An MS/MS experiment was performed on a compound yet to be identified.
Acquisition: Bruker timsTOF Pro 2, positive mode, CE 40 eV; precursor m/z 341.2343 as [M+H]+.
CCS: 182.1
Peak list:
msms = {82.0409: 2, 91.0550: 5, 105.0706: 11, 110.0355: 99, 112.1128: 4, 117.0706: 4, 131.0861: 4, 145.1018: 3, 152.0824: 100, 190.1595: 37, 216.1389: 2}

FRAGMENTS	190.1595 C13H20N+; 152.0824 C7H10N3O+; 110.0355 C4H4N3O+
FORMULA	C20H28N4O
RDBE	9
GROUPS	urea; benzene ring; pyrazole
SMILES	CCCn1nccc1NC(=O)N1CCCC(C)(c2ccccc2)CC1
